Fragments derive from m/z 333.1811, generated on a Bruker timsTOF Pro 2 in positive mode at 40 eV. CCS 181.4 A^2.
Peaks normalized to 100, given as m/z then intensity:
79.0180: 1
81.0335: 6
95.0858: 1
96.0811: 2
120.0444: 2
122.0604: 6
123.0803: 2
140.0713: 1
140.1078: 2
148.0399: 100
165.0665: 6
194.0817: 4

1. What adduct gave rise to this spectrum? [M+H]+
2. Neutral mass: 332.1736
3. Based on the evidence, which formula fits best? C18H24N2O4
4. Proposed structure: O=C(NC(C)CCc1ccco1)c1c(C)[nH]c(C(=O)OCC)c1C
5. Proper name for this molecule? ethyl 4-{[4-(furan-2-yl)butan-2-yl]carbamoyl}-3,5-dimethyl-1H-pyrrole-2-carboxylate
